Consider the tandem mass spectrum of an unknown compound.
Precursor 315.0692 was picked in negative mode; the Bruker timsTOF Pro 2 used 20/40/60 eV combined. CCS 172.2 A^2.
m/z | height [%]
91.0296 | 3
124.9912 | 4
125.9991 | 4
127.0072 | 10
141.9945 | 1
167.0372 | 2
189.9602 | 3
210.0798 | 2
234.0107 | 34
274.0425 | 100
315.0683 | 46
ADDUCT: [M-H]-
FORMULA: C12H17ClN4O2S
SMILES: CCNc1ncc(S(=O)(=O)NC(CC)CC#N)cc1Cl
